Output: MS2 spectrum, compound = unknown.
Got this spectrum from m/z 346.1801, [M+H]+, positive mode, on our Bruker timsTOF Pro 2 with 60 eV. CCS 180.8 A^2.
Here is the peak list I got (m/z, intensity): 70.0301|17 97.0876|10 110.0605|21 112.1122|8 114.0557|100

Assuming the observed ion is [M+H]+, M is 346.1801 - 1.0073 = 345.1728 Da.
Of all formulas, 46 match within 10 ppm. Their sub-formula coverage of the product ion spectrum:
C23H23NO2 -0.2 ppm, 100%
C13H21F2N7O2 +1.0 ppm, 100%
C15H27N3O4S +1.7 ppm, 100%
Coverage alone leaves C15H27N3O4S and C23H23NO2 tied. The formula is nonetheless C15H27N3O4S (+1.7 ppm, RDBE 4).
Assigned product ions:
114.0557 C5H8NO2+, loss of C10H20N2O2S
110.0605 C6H8NO+, loss of C9H20N2O3S
70.0301 C3H4NO+, loss of C12H24N2O3S
Solution: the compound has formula C15H27N3O4S and SMILES C1C(S(=O)(=O)NC2CCCC2)CCCN1C(=O)N1CCOCC1.
